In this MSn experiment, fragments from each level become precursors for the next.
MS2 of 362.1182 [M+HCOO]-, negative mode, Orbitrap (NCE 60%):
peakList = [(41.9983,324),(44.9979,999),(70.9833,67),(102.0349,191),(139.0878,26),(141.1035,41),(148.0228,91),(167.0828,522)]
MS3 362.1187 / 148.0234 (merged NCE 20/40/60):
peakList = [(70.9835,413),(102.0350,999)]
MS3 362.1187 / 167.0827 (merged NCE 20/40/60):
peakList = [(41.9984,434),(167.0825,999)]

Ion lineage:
C17H20N3O4S-, minus C9H14N2O4 gives C8H6NS-
C17H20N3O4S-, minus C9H9NO2S gives C8H11N2O2-
Question: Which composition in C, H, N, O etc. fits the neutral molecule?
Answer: C16H19N3O2S
Question: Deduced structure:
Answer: NC(=O)C1CCCCC1NC(=O)Cc1nsc2ccccc12
